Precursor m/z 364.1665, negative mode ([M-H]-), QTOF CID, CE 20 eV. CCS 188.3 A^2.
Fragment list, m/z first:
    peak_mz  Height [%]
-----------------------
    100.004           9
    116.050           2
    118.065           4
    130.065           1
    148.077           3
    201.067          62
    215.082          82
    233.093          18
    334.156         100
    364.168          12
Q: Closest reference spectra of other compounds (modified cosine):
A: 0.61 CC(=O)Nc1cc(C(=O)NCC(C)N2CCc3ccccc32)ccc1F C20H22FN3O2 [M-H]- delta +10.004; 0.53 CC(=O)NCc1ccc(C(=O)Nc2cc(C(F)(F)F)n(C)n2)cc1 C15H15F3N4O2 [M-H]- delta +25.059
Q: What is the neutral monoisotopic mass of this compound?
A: 365.1739
Q: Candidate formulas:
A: C21H23N3O3 (-0.5 ppm), C18H24FN3O4 (-3.6 ppm), C9H26F2N7O4P (-3.9 ppm); 56 CHNOPSFCl formulas within 10 ppm
Q: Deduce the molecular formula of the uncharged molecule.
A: C21H23N3O3
Q: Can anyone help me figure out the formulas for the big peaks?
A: 334.156 C20H20N3O2-, 233.093 C12H13N2O3-, 215.082 C12H11N2O2-, 201.067 C11H9N2O2-, 148.077 C9H10NO-, 118.065 C8H8N-
Q: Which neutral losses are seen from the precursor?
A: CH2O (formaldehyde) to 334.156
Q: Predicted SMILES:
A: O=C(NCC(=O)N1CC(CO)c2ccccc21)N1CCc2ccccc2C1
